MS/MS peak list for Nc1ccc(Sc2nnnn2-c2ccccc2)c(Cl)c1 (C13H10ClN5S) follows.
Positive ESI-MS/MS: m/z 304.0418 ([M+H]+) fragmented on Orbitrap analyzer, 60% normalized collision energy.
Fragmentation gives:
114.0102 = 0.10
122.0057 = 0.03 = C6H4NS+
123.0134 = 0.46 = C6H5NS+
157.9825 = 1.00 = C6H5ClNS+
